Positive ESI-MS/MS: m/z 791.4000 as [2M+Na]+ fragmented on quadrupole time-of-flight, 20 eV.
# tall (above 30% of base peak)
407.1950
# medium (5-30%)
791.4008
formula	C22H28N2O4
precursor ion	C44H56N4NaO8+
fragments	407.1950 C22H28N2NaO4+
